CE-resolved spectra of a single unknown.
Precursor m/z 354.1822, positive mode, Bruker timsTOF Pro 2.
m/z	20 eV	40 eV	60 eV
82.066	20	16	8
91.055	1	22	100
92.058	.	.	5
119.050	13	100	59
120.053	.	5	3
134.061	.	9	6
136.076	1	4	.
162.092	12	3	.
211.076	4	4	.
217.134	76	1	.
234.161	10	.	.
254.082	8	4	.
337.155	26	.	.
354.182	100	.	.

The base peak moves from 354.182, C20H24N3O3+, at the lowest energy to 91.055, C7H7+, at the highest.
Name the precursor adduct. [M+H]+. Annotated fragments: 337.155 C20H21N2O3+, 217.134 C13H17N2O+, 162.092 C10H12NO+, 119.050 C8H7O+, 91.055 C7H7+, 82.066 C5H8N+. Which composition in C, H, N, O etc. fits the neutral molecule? C20H23N3O3. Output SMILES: NC(=O)c1ccccc1OCc1cccc(C(=O)N2CCC(N)CC2)c1.
